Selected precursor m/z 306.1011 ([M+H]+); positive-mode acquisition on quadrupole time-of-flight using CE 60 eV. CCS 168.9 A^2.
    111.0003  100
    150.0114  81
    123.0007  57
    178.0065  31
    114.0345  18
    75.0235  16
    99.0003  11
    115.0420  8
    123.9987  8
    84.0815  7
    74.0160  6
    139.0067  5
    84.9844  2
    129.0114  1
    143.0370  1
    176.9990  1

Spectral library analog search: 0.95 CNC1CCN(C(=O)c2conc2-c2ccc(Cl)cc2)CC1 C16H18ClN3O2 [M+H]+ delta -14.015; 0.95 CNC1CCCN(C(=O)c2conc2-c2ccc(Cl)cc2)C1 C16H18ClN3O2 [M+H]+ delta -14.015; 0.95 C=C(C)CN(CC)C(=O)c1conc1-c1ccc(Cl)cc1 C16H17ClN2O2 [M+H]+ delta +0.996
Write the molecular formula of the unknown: C15H16ClN3O2
Q: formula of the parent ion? C15H17ClN3O2+
Fingerprint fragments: 84.0815 = tetrahydropyridinium (piperidine type)
Can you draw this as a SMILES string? NC1CCN(C(=O)c2conc2-c2ccc(Cl)cc2)CC1
